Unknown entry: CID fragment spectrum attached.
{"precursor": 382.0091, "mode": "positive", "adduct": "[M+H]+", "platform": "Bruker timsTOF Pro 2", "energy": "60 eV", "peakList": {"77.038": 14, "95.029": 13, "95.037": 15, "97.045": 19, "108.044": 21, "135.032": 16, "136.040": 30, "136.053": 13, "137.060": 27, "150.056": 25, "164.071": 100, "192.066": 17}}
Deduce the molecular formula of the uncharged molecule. C16H13BrFNO4. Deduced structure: O=C(COc1ccccc1F)Nc1cc2c(cc1Br)OCCO2.
